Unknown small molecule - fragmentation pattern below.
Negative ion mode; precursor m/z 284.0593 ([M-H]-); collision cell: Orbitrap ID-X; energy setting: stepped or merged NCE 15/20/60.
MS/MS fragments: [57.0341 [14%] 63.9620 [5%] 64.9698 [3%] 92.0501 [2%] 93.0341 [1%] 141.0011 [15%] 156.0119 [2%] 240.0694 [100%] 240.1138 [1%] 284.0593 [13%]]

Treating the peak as [M-H]- leaves a neutral of 284.0593 + 1.0073 = 285.0666 Da.
Within 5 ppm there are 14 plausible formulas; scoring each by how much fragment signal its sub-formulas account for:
C14H12N3O2P -0.5 ppm, 82%
C10H17F2NO2S2 -1.1 ppm, 99%
C12H15NO5S -1.8 ppm, 99%
C10H9F2N5O3 -2.7 ppm, 83%
Fragment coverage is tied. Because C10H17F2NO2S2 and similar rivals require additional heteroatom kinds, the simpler C12H15NO5S is chosen (-1.8 ppm; RDBE 6).
Peak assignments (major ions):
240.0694 C11H14NO3S-, loss of carbon dioxide (CO2)
141.0011 C6H5O2S-, loss of C6H9NO3
64.9698 HO2S-, loss of C12H13NO3
63.9620 O2S-, loss of C12H14NO3
57.0341 C3H5O-, loss of C9H9NO4S
Q: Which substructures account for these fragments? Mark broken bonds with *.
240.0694 *CC1COCCN1S(=O)(=O)c1ccccc1
141.0011 *S(=O)(=O)c1ccccc1
57.0341 *CCOC*
Taken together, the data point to O=C(O)CC1COCCN1S(=O)(=O)c1ccccc1 (C12H15NO5S).
